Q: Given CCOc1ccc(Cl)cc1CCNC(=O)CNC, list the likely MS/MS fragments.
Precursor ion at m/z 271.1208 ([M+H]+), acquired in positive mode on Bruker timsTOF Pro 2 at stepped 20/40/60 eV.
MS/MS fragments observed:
up to 5% | 77.039 [C6H5+]; 101.039 [C8H5+]; 103.054 [C8H7+]; 125.016 [C7H6Cl+]; 137.016 [C8H6Cl+]; 141.011 [C7H6ClO+]
5 to 30% | 91.055 [C7H7+]; 102.047 [C8H6+]; 119.050 [C8H7O+]; 120.057; 127.031 [C7H8Cl+]; 154.018 [C8H7ClO+]; 271.121 [C13H20ClN2O2+]
over 30% | 155.026 [C8H8ClO+]; 183.058 [C10H12ClO+]; 200.084 [C10H15ClNO+]
Collision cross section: 160.8
